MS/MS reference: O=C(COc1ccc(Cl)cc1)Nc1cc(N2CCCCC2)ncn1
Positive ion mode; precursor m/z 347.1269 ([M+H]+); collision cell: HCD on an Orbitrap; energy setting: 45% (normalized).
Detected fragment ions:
{135.0802:999;153.0113:319;178.1211:965 <C9H14N4+>;179.1290:335 <C9H15N4+>;191.0926:634 <C9H11N4O+>;191.1290:328 <C10H15N4+>;205.1083:287 <C10H13N4O+>;219.1240:506 <C11H15N4O+>;220.1320:304}
